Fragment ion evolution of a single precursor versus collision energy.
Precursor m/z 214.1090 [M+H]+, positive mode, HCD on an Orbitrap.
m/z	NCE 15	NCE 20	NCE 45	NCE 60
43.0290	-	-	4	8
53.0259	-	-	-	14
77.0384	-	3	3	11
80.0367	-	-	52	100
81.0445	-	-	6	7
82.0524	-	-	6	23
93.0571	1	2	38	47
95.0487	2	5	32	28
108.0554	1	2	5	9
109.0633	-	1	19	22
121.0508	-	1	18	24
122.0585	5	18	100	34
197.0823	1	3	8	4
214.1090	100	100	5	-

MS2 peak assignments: 122.0585 C5H6N4+, 121.0508 C5H5N4+, 109.0633 C5H7N3+, 77.0384 C6H5+. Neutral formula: C11H11N5. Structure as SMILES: Nc1ccc(N=Nc2ccccc2)c(N)n1. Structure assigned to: phenazopyridine.
